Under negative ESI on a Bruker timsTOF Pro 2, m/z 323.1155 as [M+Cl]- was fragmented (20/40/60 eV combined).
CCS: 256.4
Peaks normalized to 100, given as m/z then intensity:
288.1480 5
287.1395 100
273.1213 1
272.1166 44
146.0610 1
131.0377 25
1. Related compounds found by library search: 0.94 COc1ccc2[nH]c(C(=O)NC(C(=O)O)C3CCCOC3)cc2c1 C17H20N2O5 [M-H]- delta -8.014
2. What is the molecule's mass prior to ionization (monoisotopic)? 288.1474
3. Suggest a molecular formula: C16H20N2O3
4. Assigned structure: COc1ccc2[nH]c(C(=O)NCC3CCCC3O)cc2c1
